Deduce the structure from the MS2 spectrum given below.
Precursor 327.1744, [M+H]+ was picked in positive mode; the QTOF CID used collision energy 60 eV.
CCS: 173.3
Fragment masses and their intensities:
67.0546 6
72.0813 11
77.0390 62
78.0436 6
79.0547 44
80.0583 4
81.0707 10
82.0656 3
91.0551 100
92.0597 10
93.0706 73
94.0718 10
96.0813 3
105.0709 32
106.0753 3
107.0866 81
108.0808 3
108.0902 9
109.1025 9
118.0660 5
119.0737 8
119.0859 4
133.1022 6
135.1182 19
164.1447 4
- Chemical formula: C16H26N2O3S
- What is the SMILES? CN(C(=O)CN1C2CC3CCC2(CS1(=O)=O)C3(C)C)C1CC1
